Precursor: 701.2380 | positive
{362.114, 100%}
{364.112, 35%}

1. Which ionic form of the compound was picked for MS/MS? [2M+Na]+
2. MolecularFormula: C17H22ClNO4
3. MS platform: Bruker timsTOF Pro 2
4. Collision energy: 20/40/60 eV combined
5. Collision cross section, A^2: 260.5
